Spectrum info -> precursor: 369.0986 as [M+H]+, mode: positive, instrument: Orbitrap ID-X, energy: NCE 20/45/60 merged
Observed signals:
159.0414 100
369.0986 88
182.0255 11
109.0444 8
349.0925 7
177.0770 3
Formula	C16H15F3N4OS
Smiles	CCCc1cc(=O)nc2[nH]nc(SCc3cccc(C(F)(F)F)c3)n12
